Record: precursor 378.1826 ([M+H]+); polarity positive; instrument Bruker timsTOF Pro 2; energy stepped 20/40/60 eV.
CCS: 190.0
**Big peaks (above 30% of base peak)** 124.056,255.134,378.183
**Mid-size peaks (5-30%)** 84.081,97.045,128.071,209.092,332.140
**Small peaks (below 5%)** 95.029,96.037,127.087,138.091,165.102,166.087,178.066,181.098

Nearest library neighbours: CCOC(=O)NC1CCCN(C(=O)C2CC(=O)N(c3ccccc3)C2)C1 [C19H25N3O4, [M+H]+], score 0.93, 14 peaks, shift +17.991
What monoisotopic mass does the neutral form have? 377.1751
Elemental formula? C19H24FN3O4
RDB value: 9
Connectivity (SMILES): CCOC(=O)NC1CCCN(C(=O)C2CC(=O)N(c3ccc(F)cc3)C2)C1
